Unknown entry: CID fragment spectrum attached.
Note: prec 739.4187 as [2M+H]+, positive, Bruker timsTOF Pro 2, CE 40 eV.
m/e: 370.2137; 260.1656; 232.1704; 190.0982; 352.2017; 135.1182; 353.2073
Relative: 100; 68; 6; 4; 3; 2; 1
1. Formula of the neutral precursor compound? C21H27N3O3
2. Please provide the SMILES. O=C(Nc1cnccc1O)C1CCCN1C(=O)C12CC3CC(CC(C3)C1)C2
